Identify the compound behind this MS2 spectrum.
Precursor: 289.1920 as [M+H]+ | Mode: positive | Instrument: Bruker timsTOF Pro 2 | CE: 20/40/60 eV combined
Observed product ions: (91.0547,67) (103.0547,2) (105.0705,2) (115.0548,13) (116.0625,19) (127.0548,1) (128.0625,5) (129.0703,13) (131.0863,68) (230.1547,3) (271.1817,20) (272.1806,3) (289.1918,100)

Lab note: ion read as [M+H]+, so M = 289.1920 - 1.0073 = 288.1847 Da.
A 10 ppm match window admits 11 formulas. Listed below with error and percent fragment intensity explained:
C17H24N2O2 +3.3 ppm, 99%
C10H21FN8O +8.6 ppm, 44%
C12H22F2N6 -9.3 ppm, 43%
Preferred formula C17H24N2O2 -- +3.3 ppm, RDBE 7, strongest fragment support.
Which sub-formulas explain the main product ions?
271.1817 C17H23N2O+, loss of water (H2O)
131.0863 C10H11+, loss of C7H14N2O2
129.0703 C10H9+, loss of C7H16N2O2
128.0625 C10H8+, loss of C7H17N2O2
116.0625 C9H8+, loss of C8H17N2O2
115.0548 C9H7+, loss of C8H18N2O2
91.0547 C7H7+, loss of C10H18N2O2; benzyl/tropylium
The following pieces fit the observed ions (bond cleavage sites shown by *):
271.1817 *C1(CC(N)=O)CCCN(Cc2ccccc2C2CC2)C1
131.0863 *Cc1ccccc1C1CC1
129.0703 *Cc1ccccc1C1CC1
116.0625 *c1ccccc1C1CC1
This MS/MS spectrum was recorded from NC(=O)CC1(O)CCCN(Cc2ccccc2C2CC2)C1, which has the formula C17H24N2O2.
